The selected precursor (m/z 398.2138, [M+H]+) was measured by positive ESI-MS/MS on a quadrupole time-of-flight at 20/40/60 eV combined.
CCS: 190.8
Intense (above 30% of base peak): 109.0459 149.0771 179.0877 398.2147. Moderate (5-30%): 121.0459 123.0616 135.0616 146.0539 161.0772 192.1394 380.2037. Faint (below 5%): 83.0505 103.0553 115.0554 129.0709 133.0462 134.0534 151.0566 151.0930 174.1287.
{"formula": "C24H28FNO3", "name": "[(3R,4R)-1-[4-(3-fluorophenyl)oxane-4-carbonyl]-4-phenylpiperidin-3-yl]methanol", "smiles": "O=C(N1CCC(c2ccccc2)C(CO)C1)C1(c2cccc(F)c2)CCOCC1"}
